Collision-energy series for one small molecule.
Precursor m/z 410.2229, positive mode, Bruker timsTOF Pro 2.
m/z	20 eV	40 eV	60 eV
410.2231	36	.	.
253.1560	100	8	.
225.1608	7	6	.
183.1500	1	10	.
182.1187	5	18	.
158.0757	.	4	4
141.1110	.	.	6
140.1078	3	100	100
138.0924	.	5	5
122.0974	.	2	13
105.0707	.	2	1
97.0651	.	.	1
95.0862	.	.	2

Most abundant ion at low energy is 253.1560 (C13H21N2O3+); at high energy it is 140.1078 (C8H14NO+).
What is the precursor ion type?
[M+H]+
Major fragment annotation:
253.1560 C13H21N2O3+; 182.1187 C10H16NO2+; 140.1078 C8H14NO+; 122.0974 C8H12N+
What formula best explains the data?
C19H31N5O3S
Structure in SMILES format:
CC(=O)N1CCC(CCC(=O)N(C)CC(=O)Nc2nnc(CC(C)C)s2)CC1
